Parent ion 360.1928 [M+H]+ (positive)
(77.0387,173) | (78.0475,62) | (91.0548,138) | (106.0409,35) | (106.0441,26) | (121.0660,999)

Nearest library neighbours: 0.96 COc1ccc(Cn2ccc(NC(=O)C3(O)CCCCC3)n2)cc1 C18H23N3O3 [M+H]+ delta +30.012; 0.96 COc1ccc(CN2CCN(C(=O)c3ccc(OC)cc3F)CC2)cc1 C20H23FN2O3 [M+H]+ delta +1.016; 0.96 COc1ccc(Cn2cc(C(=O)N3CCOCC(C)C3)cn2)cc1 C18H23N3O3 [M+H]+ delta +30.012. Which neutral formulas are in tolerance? C19H25N3O4 (+2.8 ppm), C17H22FN7O (-4.1 ppm), C11H30ClN7O2S (-4.2 ppm); 49 CHNOPSFCl formulas within 10 ppm. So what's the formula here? C19H25N3O4. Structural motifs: amide, alcohol, methoxy, benzene ring, pyrazole. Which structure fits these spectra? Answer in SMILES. COc1ccc(COCC(=O)NC2CC(Cn3cccn3)CC2O)cc1. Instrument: Bruker timsTOF Pro 2. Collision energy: 60 eV. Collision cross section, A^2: 188.9.
